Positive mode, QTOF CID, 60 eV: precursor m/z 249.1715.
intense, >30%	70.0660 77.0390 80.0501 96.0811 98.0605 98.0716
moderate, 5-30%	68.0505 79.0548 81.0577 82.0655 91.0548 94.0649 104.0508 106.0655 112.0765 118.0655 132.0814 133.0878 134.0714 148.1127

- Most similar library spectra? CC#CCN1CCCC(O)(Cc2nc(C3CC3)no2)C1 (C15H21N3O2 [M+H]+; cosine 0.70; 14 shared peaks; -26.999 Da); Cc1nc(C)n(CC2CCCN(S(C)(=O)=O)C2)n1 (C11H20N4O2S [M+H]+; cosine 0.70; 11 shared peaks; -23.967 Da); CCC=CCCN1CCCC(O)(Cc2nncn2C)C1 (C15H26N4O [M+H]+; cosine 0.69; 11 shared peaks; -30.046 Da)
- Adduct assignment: [M+H]+
- Which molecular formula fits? C13H20N4O
- Which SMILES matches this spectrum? n1ncn(C)c1CC1(O)CCCN(CC#CC)C1
